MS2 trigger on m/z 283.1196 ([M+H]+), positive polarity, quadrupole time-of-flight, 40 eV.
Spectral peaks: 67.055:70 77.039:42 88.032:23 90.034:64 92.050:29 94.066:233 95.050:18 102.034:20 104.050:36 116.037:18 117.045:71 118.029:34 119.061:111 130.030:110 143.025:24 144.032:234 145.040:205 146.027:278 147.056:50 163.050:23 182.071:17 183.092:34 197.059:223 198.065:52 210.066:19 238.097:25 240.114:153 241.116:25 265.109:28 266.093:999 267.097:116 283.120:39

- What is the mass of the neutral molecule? 282.1117
- Proposed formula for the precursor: C15H15N4O2+
- Annotate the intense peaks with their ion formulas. 266.093 C15H12N3O2+; 144.032 C8H4N2O+; 94.066 C6H8N+
- Neutral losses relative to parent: H3N (ammonia) to 266.093
- Determine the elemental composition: C15H14N4O2
- What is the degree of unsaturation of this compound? 11
- What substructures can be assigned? amide, nitrile, benzene ring
- Resolved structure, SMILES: c1cc(C(N)=O)ccc1-c1noc(C2(C#N)CCCC2)n1
